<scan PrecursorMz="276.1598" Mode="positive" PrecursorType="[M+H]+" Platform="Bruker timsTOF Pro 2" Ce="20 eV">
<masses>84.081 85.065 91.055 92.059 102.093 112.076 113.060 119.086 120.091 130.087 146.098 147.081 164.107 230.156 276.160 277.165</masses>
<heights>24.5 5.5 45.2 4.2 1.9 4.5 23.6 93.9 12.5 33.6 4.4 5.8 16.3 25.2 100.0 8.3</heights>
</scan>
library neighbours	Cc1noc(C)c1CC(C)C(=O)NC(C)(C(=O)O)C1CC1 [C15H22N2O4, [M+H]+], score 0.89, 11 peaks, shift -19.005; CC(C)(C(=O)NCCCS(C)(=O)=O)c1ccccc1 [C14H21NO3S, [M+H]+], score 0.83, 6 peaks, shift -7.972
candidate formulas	C16H21NO3 (+1.4 ppm), C14H23F2NS (+2.2 ppm), C11H22ClN5O (+4.5 ppm); 9 CHNOPSFCl formulas within 10 ppm
formula	C16H21NO3
rdbe	7
smiles	CC(Cc1ccccc1)C(=O)NC(C)(C(=O)O)C1CC1
